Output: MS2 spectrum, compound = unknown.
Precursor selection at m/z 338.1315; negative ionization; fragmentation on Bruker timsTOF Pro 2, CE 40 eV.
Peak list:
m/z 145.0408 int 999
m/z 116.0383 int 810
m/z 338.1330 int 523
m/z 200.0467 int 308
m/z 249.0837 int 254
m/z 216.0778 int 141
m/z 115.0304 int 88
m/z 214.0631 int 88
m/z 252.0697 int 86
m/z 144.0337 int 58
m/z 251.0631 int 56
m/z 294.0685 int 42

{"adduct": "[M-H]-", "precursor_ion": "C19H17FN3O2-", "fragments": "216.0778 C11H10N3O2-; 200.0467 C10H6N3O2-; 145.0408 C8H5N2O-; 116.0383 C7H4N2-; 115.0304 C7H3N2-", "formula": "C19H18FN3O2", "groups": "amide, benzene ring, aryl fluoride", "smiles": "CCN(C(=O)c1n[nH]c2ccccc2c1=O)C(C)c1ccc(F)cc1"}
